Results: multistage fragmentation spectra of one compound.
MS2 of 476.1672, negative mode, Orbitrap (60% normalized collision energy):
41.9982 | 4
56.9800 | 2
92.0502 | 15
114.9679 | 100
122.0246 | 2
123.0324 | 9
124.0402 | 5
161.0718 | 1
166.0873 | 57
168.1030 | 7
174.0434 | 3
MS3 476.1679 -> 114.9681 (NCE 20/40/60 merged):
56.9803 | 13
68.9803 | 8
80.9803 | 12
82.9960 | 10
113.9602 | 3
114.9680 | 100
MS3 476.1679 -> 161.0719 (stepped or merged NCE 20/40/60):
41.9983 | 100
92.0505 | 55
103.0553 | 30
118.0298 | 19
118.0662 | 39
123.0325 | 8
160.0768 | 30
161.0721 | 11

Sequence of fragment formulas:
C23H30N3O4S2- -(C19H27N3O4)-> C4H3S2-
C23H30N3O4S2- -(C14H21NO3S2)-> C9H9N2O-
ADDUCT: [M-H]-
FORMULA: C23H31N3O4S2
SMILES: CNC(=O)C(Cc1ccccc1)NC(=O)C(CC(C)C)C(CSc1cccs1)C(=O)NO
NAME: batimastat
